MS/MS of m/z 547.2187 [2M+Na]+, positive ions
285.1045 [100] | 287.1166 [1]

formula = C14H18N2OS
instrument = Bruker timsTOF Pro 2
collision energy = 40 eV
ccs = 238.9
